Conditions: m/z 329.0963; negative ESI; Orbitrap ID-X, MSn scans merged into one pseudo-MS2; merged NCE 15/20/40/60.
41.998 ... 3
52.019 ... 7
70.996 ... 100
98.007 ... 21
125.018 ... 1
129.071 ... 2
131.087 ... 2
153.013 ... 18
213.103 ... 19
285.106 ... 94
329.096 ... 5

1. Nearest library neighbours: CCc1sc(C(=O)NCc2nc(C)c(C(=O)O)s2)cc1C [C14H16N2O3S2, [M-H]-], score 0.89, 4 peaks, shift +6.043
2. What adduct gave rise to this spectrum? [M-H]-
3. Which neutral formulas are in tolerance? C17H18N2O3S (-0.7 ppm), C12H18F4N2O2S (+3.2 ppm), C11H24Cl2N4OS (-3.7 ppm); 37 CHNOPSFCl formulas within 5 ppm
4. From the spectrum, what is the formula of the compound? C17H18N2O3S
5. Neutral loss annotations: CO2 (carbon dioxide) to 285.106
6. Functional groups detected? carboxylic acid, amide, benzene ring, thiazole
7. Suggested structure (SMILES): Cc1nc(CNC(=O)C2CCCc3ccccc32)sc1C(=O)O
